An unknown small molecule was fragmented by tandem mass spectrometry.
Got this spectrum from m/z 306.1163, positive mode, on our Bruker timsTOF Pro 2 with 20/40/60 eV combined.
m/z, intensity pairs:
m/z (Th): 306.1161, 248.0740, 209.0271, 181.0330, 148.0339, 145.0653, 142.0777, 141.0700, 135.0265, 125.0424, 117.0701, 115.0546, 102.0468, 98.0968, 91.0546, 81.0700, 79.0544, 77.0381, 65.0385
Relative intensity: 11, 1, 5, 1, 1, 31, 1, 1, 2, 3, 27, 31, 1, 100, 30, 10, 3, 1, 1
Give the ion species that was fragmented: [M+H]+
Neutral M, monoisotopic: 305.1086
Molecular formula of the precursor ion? C16H20NO3S+
For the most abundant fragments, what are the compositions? 145.0653 C10H9O+, 117.0701 C9H9+, 115.0546 C9H7+, 98.0968 C6H12N+, 91.0546 C7H7+
Formula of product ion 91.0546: C7H7+
Anyone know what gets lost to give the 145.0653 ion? C6H11NO2S
Characteristic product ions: 91.0546 = benzyl/tropylium
What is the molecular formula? C16H19NO3S
IHD? 8
Notes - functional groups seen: amide, benzene ring
Elucidated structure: C=CCN(C(=O)C1Cc2cc(C)ccc2S1(=O)=O)C1CC1
